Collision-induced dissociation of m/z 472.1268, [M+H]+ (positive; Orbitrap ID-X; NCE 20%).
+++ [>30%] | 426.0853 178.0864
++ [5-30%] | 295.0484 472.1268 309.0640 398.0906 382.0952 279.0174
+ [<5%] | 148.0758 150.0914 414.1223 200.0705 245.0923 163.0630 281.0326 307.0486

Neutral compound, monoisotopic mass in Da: 471.1197
Loss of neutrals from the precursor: C2H6O (ethanol) to 426.0853; C3H6O2 (C3H6O2 (methyl acetate or propionic acid)) to 398.0906
Formula: C23H22ClN3O6
Substructures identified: ester; amide; methoxy; benzene ring; aryl chloride
Identify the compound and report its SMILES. CCOC(=O)c1nn(-c2ccccc2Cl)c(=O)cc1OCC(=O)Nc1cc(C)ccc1OC
